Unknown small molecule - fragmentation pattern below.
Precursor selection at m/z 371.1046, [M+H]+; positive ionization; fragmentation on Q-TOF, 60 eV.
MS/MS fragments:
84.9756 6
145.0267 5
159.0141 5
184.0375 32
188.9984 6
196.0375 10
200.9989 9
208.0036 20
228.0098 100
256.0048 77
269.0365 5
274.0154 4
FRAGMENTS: 256.0048 C11H5F3NOS+, 228.0098 C10H5F3NS+, 145.0267 C7H4F3+
FORMULA: C17H17F3N2O2S
SMILES: CN(CC1(CO)CC1)C(=O)c1csc(-c2cccc(C(F)(F)F)c2)n1
